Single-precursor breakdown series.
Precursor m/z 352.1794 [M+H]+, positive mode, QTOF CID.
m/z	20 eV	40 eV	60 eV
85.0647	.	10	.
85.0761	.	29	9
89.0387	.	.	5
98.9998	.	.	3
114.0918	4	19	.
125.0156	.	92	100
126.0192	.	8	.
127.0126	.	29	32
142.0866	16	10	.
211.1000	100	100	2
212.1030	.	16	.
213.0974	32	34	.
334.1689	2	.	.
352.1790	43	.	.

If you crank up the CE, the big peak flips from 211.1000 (C11H16ClN2+) to 125.0156 (C7H6Cl+).
{"fragments": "211.1000 C11H16ClN2+; 142.0866 C7H12NO2+; 125.0156 C7H6Cl+; 114.0918 C6H12NO+; 85.0761 C4H9N2+; 85.0647 C5H9O+", "formula": "C18H26ClN3O2", "smiles": "CC(C)(C)C(=O)NCC(=O)N1CCN(Cc2cccc(Cl)c2)CC1"}
